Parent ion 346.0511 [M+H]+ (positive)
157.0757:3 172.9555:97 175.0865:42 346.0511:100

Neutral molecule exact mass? 345.0436
Provide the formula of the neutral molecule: C17H13Cl2N3O
What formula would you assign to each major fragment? 172.9555 C7H3Cl2O+
How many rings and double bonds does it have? 12
Report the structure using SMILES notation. Cc1cc(C)c2ccc(NC(=O)c3ccc(Cl)cc3Cl)nc2n1
Instrument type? Orbitrap ID-X
Energy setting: stepped or merged NCE 20/45/60
